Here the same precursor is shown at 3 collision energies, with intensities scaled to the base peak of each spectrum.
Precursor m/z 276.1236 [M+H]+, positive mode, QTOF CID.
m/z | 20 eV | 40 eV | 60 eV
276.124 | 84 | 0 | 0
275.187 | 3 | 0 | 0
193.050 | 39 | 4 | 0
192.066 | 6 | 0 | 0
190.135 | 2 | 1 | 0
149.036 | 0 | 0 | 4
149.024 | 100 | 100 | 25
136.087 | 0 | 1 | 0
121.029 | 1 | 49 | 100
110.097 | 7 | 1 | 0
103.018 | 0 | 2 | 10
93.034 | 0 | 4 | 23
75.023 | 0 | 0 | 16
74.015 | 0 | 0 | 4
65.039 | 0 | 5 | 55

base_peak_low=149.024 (C8H5O3+); base_peak_high=121.029 (C7H5O2+)
- Give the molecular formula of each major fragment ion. 193.050 C10H9O4+; 149.024 C8H5O3+; 121.029 C7H5O2+; 93.034 C6H5O+; 75.023 C6H3+; 65.039 C5H5+
- Give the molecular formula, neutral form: C15H17NO4
- Propose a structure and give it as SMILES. O=C(O)c1cccc(C(=O)N2CCOC3CCCC32)c1
- Best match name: 3-{octahydrocyclopenta[b][1,4]oxazine-4-carbonyl}benzoic acid
